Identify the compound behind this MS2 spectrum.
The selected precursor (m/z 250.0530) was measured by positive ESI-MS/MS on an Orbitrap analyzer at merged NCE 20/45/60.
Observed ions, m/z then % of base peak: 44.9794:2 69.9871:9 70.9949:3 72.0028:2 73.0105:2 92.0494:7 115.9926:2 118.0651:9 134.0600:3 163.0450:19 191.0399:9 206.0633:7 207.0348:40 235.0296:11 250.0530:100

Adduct [M+H]+ -> M = 250.0530 - 1.0073 = 249.0457 Da
Filtering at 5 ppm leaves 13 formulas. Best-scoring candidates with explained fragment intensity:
C12H11NO3S -1.0 ppm, 100%
C6H10F3NO6 -1.2 ppm, 53%
C7H12ClN5OS +2.5 ppm, 52%
C6H12N5O2PS +3.2 ppm, 85%
C5H14ClFN3O3P +4.8 ppm, 54%
Fragment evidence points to C12H11NO3S; deviation -1.0 ppm, 8 rings plus double bonds.
Working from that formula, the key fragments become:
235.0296 C11H9NO3S+, loss of a methyl radical (CH3)
207.0348 C10H9NO2S+, loss of C2H3O
206.0633 C11H12NOS+, loss of carbon dioxide (CO2)
191.0399 C10H9NOS+, loss of C2H3O2
163.0450 C9H9NS+, loss of C3H3O3
Fragments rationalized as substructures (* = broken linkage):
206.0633 *c1sc(-c2cccc(OC)c2)nc1C
Structure: OC(=O)c1sc(-c2cccc(OC)c2)nc1C (C12H11NO3S).
Isomeric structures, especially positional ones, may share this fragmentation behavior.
